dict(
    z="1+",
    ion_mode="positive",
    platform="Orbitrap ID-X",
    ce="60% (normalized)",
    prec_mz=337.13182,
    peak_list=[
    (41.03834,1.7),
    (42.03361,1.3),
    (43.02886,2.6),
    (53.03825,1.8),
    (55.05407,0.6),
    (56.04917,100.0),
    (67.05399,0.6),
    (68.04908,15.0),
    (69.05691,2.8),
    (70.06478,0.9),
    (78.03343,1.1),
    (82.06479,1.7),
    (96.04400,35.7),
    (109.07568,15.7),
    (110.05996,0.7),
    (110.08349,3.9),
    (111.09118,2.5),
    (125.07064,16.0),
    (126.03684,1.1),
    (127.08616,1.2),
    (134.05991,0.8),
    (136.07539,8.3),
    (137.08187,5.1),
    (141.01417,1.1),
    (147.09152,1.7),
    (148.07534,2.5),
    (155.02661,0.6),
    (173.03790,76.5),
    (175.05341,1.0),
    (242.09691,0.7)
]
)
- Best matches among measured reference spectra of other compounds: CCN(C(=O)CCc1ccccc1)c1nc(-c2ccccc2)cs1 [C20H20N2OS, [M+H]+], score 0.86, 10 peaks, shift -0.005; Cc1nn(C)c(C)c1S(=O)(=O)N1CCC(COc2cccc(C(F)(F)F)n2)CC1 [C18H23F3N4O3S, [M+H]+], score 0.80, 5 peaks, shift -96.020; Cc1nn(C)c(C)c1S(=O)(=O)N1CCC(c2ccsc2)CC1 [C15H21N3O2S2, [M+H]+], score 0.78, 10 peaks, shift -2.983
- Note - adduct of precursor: [M+H]+
- Mass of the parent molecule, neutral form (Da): 336.1256
- Write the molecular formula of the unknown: C15H20N4O3S
- Note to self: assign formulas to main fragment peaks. 173.03790 C6H9N2O2S+; 136.07539 C8H10NO+; 110.08349 C6H10N2+; 109.07568 C6H9N2+; 96.04400 C5H6NO+; 68.04908 C4H6N+; 56.04917 C3H6N+
- Structure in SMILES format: Cc1nn(C)c(C)c1S(=O)(=O)N1CCC(Oc2ccccn2)C1
